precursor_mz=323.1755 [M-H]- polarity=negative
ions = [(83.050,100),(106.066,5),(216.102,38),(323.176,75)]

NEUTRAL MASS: 324.1838
FORMULA: C20H24N2O2
FRAGMENTS: 216.102 C13H14NO2-; 106.066 C7H8N-; 83.050 C5H7O-
RDBE: 10
SMILES: Cc1cccc(NC(=O)CCCCC(=O)Nc2cccc(C)c2)c1
NAME: N,N'-bis(3-methylphenyl)hexanediamide
INSTRUMENT: Orbitrap ID-X
COLLISION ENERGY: 20% (normalized)
